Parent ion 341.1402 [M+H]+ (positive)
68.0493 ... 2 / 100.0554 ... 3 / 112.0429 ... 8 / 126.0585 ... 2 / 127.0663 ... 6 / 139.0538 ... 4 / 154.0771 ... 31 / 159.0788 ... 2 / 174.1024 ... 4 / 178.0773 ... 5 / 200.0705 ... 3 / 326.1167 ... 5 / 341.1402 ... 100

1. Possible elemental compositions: C10H21FN6O4S (+0.1 ppm), C18H17FN4O2 (-1.9 ppm), C11H22F5N2O2P (-2.9 ppm), C12H23Cl2FN6 (-4.7 ppm); 31 CHNOPSFCl formulas within 5 ppm
2. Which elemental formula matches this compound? C18H17FN4O2
3. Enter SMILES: CCc1ncnc(N2CC3C(=O)N(c4ccccc4)C(=O)C3C2)c1F
4. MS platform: Orbitrap ID-X
5. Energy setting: merged NCE 20/60/75
